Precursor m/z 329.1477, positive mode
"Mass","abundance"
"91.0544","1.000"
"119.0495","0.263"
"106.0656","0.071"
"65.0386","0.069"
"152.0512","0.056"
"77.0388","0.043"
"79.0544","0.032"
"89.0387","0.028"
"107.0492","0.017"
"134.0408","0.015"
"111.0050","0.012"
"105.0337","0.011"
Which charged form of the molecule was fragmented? [M+H]+
Which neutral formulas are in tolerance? C11H25N2O7P (+1.5 ppm), C19H21FN2S (-1.6 ppm), C16H19F3N2O2 (+1.7 ppm), C11H20N8O2S (-7.8 ppm), C22H17FN2 (+8.7 ppm); 50 CHNOPSFCl formulas within 10 ppm
So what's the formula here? C16H19F3N2O2
What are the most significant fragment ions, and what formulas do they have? 119.0495 C8H7O+; 106.0656 C7H8N+; 91.0544 C7H7+; 79.0544 C6H7+; 77.0388 C6H5+; 65.0386 C5H5+
Functional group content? amide; benzene ring; piperidine; trifluoromethyl
Which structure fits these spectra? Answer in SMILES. c1ccc(CNC(=O)CC(F)(F)F)cc1C(=O)N1CCCCC1
Which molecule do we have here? 3,3,3-trifluoro-N-{[3-(piperidine-1-carbonyl)phenyl]methyl}propanamide
Which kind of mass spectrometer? Bruker timsTOF Pro 2
Energy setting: 60 eV
CCS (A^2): 170.4
